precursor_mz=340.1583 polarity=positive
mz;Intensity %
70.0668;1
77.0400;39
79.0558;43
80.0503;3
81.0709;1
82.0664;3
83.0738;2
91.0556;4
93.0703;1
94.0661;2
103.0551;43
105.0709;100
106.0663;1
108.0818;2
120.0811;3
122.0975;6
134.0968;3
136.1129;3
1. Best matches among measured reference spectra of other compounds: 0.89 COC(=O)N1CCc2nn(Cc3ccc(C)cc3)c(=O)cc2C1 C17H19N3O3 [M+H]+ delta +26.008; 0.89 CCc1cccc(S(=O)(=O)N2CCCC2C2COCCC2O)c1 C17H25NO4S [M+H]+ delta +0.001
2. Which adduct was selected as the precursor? [M+H]+
3. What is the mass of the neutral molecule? 339.1504
4. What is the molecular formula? C17H25NO4S
5. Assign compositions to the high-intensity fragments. 122.0975 C8H12N+; 105.0709 C8H9+; 103.0551 C8H7+; 91.0556 C7H7+; 79.0558 C6H7+; 77.0400 C6H5+
6. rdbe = 6
7. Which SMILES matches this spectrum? CCc1ccccc1S(=O)(=O)N1CCCC1C1COCCC1O
8. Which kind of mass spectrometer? Bruker timsTOF Pro 2
9. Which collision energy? 60 eV
10. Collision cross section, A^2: 171.6
